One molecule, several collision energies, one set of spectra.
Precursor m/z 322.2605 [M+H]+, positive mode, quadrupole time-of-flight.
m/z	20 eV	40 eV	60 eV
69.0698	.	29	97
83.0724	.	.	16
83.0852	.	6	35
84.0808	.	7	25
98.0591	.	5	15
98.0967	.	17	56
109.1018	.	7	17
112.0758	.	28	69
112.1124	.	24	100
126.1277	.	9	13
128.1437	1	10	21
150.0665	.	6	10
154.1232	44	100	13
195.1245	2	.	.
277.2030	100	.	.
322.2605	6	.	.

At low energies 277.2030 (C15H25N4O+) dominates the spectrum; 112.1124 (C7H14N+) does so at high energies.
For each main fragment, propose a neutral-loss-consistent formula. 277.2030 C15H25N4O+, 154.1232 C9H16NO+, 128.1437 C8H18N+, 126.1277 C8H16N+, 112.1124 C7H14N+, 112.0758 C6H10NO+, 109.1018 C8H13+, 98.0967 C6H12N+. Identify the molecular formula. C17H31N5O. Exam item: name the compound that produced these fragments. N-[2-(dimethylamino)-2-(1-methyl-1H-pyrazol-4-yl)ethyl]-4-(propan-2-yl)piperidine-1-carboxamide. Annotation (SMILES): Cn1cc(C(CNC(=O)N2CCC(C(C)C)CC2)N(C)C)cn1.
